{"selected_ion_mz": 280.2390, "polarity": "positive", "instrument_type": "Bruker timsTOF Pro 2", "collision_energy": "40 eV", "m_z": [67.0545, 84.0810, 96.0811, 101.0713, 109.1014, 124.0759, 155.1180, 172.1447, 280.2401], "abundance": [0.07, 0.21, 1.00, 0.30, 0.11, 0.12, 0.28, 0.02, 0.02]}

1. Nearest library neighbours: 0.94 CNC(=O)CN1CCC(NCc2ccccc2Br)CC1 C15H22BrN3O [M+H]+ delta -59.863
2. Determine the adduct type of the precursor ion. [M+H]+
3. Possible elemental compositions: C13H30FN3O2 (-1.7 ppm), C16H29N3O (+2.4 ppm), C9H26FN9 (+7.9 ppm)
4. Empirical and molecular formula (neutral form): C16H29N3O
5. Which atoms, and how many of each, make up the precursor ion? C16H30N3O+
6. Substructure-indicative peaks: 84.0810 = tetrahydropyridinium (piperidine type)
7. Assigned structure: CNC(=O)CN1CCC(NC2CCC3CCC2C3)CC1
